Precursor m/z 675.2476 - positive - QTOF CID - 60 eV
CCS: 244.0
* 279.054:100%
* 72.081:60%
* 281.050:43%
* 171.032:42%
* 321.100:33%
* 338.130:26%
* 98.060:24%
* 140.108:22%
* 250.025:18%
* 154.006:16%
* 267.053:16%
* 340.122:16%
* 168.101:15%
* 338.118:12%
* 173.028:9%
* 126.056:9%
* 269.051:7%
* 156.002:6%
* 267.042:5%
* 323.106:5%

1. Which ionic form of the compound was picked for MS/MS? [2M+H]+
2. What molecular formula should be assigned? C16H20ClN3O3
3. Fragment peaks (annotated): 171.032 C7H8ClN2O+, 98.060 C5H8NO+, 72.081 C4H10N+
4. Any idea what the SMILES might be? CC(C)N1CC(C(=O)Nc2ccc(C(N)=O)c(Cl)c2)CCC1=O
